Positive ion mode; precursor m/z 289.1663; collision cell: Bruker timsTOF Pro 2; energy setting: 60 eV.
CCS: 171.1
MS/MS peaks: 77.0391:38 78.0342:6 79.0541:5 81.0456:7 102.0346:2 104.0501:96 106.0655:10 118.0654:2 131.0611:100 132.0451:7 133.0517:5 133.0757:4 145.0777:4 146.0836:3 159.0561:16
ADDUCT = [M+H]+
FORMULA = C15H20N4O2
SMILES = Cc1c(C(=O)N(CC(N)=O)CC(C)C)ccc2cncn12
NAME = 2-(1-{5-methylimidazo[1,5-a]pyridin-6-yl}-N-(2-methylpropyl)formamido)acetamide
